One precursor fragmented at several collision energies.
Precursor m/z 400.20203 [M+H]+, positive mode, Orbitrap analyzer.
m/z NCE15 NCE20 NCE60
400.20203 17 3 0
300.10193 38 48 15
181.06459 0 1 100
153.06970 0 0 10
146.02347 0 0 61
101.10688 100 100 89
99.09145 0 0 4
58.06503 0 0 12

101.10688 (C5H13N2+) dominates at low energy and 181.06459 (C13H9O+) at high energy.
{"fragments": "300.10193 C20H14NO2+; 181.06459 C13H9O+; 146.02347 C8H4NO2+; 101.10688 C5H13N2+; 58.06503 C3H8N+", "formula": "C25H25N3O2", "smiles": "CN1CCN(C(=O)c2ccccc2NC(=O)c2ccc(-c3ccccc3)cc2)CC1"}
